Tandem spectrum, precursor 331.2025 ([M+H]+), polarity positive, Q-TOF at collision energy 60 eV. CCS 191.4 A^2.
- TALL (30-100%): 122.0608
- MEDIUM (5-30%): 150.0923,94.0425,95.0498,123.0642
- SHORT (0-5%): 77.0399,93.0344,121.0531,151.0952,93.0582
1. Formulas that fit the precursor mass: C11H28ClFN6O2 (+1.8 ppm), C19H26N2O3 (+2.7 ppm), C16H30ClF3O (+4.5 ppm), C16H30N2O3S (-7.5 ppm); 25 CHNOPSFCl formulas within 10 ppm
2. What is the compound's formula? C19H26N2O3
3. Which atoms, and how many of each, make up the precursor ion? C19H27N2O3+
4. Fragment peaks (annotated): 150.0923 C9H12NO+, 122.0608 C7H8NO+, 94.0425 C6H6O+, 77.0399 C6H5+
5. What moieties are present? amide; lactam; benzene ring
6. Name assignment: N-cyclohexyl-1-(4-ethoxyphenyl)-5-oxopyrrolidine-3-carboxamide
7. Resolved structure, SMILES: C1(=O)CC(C(=O)NC2CCCCC2)CN1c1ccc(OCC)cc1
